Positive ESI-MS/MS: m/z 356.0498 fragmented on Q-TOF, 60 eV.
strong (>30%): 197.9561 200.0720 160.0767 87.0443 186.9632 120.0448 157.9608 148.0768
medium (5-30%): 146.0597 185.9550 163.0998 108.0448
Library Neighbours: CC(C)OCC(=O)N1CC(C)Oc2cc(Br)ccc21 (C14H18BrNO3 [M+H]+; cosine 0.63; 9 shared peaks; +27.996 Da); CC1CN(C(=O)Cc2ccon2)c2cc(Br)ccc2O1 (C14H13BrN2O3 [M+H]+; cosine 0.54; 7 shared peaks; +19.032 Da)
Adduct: [M+H]+
Formula: C15H18BrNO4
Precursor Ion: C15H19BrNO4+
Rdbe: 7
Name: 7-bromo-4-(1,4-dioxane-2-carbonyl)-2,2-dimethyl-3,4-dihydro-2H-1,4-benzoxazine
Smiles: CC1(C)CN(C(=O)C2COCCO2)c2ccc(Br)cc2O1
